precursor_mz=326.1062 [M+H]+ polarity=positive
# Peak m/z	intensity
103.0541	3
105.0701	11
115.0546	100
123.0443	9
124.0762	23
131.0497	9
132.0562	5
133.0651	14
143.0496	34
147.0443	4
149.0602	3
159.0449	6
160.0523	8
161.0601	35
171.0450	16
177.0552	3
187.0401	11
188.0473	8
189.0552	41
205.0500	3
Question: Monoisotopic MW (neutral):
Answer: 325.0984
Question: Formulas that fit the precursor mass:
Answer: C15H19NO5S (+1.6 ppm), C10H17ClF5N3O (+2.7 ppm), C11H13ClFN9 (+7.0 ppm); 58 CHNOPSFCl formulas within 10 ppm
Question: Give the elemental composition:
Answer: C15H19NO5S
Question: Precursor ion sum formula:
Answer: C15H20NO5S+
Question: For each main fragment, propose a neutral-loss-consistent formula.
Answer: 189.0552 C11H9O3+; 161.0601 C10H9O2+; 143.0496 C10H7O+
Question: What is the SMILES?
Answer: CCOc1ccccc1OCc1ccc(S(=O)(=O)N(C)C)o1
Question: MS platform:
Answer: Bruker timsTOF Pro 2
Question: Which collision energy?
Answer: 40 eV
Question: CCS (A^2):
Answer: 170.3
